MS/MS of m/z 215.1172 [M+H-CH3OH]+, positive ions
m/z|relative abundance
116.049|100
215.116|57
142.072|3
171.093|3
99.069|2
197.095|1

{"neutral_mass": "246.1368", "formula": "C14H18N2O2", "fragments": "116.049 C8H6N+", "groups": "alcohol; methoxy; tertiary amine; nitrile; benzene ring; pyrrolidine", "smiles": "COC1CC(CO)N(Cc2ccc(C#N)cc2)C1", "name": "4-{[(2S,4S)-2-(hydroxymethyl)-4-methoxypyrrolidin-1-yl]methyl}benzonitrile", "instrument": "Bruker timsTOF Pro 2", "collision_energy": "20 eV", "ccs": "153.3"}
